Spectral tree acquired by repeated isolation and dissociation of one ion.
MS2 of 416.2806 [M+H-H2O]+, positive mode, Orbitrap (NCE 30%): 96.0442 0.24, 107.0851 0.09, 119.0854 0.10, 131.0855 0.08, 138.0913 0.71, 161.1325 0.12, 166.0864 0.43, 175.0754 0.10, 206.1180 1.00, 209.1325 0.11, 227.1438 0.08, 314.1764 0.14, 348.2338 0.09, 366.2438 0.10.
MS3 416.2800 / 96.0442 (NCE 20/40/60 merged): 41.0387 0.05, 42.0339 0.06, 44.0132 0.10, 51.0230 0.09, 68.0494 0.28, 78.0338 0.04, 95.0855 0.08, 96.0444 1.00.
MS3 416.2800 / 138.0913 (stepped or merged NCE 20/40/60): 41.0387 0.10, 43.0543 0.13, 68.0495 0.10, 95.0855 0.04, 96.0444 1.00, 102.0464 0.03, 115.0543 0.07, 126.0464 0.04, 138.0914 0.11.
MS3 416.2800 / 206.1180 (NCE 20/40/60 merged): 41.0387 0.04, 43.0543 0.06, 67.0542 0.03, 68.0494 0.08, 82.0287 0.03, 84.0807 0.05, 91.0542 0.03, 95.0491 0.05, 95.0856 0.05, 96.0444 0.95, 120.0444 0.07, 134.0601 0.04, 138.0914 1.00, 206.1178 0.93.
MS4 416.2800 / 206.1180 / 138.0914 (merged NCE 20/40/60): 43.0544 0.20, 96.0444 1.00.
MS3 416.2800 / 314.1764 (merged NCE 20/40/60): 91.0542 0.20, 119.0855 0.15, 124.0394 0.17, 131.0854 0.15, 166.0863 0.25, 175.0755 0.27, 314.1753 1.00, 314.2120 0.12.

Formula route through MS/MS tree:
C25H38NO4+, minus C20H32O3 gives C5H6NO+
C25H38NO4+, minus C6H14O gives C19H24NO3+
{"formula": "C25H39NO5", "class": "Aspochalasins", "name": "Flavichalasine F", "smiles": "COC1CC(=O)C23C(=O)NC(CC(C)C)C2C(C)C(C)=CC3C=C(C)CCC(O)C1O"}
